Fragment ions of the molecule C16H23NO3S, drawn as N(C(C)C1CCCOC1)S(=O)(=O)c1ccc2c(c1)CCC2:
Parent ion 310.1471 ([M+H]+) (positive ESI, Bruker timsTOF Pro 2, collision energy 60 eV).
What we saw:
strong (>30%): 115.055 117.070 91.055
medium (5-30%): 71.050
weak (<5%): 95.086 145.076
